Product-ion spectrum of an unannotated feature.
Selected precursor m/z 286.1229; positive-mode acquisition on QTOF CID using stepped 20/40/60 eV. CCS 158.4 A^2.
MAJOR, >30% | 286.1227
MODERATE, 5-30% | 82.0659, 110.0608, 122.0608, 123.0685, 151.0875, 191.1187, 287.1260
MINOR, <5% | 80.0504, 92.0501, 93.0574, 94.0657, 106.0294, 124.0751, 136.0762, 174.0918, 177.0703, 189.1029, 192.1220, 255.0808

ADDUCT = [M+H]+
FORMULA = C12H19N3O3S
SMILES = CNS(=O)(=O)C1CCN(Cc2cc(OC)ccn2)C1
